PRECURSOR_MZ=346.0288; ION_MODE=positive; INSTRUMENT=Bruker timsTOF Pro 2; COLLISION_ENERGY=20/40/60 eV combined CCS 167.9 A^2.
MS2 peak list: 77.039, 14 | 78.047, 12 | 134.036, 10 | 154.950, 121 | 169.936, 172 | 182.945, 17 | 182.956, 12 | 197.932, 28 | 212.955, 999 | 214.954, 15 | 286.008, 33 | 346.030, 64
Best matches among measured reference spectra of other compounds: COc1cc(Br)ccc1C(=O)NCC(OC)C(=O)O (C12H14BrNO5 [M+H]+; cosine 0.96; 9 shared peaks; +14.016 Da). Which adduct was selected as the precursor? [M+H]+. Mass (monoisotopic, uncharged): 345.0212. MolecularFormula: C13H16BrNO5. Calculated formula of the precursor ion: C13H17BrNO5+. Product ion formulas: 212.955 C8H6BrO2+; 169.936 C6H3BrO+; 154.950 C6H4Br+. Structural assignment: COC(=O)C(C)(O)CNC(=O)c1ccc(Br)cc1OC. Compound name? methyl 3-[(4-bromo-2-methoxyphenyl)formamido]-2-hydroxy-2-methylpropanoate.
